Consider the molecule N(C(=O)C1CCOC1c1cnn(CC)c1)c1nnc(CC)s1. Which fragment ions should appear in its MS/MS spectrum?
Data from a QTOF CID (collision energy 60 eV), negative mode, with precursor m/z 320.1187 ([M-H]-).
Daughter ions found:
ABUNDANT, above 30% of base peak: 137.072, 233.104. LESS ABUNDANT, 5-30%: 205.073, 165.104, 107.061, 95.061, 135.093, 203.094. LOW ABUNDANCE, below 5%: 85.030, 95.026.
